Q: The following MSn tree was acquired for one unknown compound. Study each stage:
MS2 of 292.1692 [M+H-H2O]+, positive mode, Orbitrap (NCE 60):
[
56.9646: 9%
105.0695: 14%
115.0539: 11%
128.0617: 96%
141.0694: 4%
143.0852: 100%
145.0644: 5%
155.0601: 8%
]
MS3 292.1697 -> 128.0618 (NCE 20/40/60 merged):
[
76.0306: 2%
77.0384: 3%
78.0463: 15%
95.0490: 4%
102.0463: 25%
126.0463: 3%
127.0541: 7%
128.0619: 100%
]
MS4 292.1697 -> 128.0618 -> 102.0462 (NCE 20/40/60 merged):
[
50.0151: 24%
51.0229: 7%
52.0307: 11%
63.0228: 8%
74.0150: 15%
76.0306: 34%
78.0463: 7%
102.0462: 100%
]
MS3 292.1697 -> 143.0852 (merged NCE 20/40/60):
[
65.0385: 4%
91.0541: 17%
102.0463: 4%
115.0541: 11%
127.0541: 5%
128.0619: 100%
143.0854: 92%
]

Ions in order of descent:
C20H22NO+ -(C10H14NO)-> C10H8+ -(C2H2)-> C8H6+
C20H22NO+ -(C9H11NO)-> C11H11+
{"formula": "C20H23NO2", "smiles": "Cc1cccc(CC(=O)NCC2(O)CCc3ccccc3C2)c1"}
